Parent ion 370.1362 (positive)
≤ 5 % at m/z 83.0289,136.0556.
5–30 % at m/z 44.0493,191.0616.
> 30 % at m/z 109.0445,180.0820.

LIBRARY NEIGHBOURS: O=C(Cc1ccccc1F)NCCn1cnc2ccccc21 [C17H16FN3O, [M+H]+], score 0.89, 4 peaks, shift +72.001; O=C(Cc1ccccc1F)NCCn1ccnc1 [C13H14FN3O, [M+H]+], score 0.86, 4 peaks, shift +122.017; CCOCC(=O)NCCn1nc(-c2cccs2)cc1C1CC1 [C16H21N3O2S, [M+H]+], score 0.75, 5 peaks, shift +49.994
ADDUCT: [M+H]+
FORMULA: C20H17F2N3O2
DIAGNOSTIC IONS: 109.0445 = fluorobenzyl
SMILES: O=C(Cc1ccc(F)cc1)NCCOc1ccc(-c2ccc(F)cc2)nn1
INSTRUMENT: Orbitrap ID-X
COLLISION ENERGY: NCE 60
